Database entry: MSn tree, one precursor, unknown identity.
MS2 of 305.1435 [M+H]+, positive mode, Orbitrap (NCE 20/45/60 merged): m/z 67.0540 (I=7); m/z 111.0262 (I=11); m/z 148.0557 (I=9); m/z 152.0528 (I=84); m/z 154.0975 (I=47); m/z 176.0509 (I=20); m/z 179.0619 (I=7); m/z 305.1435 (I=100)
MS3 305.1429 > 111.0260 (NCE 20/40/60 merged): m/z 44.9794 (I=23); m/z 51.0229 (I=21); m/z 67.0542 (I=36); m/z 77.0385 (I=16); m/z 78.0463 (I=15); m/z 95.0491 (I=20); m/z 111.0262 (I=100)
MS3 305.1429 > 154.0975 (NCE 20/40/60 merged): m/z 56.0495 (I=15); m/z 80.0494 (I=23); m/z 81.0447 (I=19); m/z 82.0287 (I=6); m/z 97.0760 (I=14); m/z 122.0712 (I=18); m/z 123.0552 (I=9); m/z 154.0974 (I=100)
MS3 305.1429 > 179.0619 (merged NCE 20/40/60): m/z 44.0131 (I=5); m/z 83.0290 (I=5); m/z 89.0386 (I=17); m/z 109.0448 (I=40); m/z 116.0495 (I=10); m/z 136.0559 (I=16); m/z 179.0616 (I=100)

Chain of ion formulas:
C15H21N4OS+ -(C8H9NS)-> C7H12N3O+
1. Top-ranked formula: C15H20N4OS
2. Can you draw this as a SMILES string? COc1nc(C)cc(N(C)Cc2nc3c(s2)CCCC3)n1
